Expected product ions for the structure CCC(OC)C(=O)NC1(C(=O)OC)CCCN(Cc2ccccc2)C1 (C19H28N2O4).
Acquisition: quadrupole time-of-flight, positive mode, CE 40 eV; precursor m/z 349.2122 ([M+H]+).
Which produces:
73.0648: 0.05
91.0543: 1.00
170.0816: 0.04
172.1126: 0.03
232.1337: 0.14
242.1385: 0.05
289.1913: 0.08
349.2121: 0.03
Collision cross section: 184.8
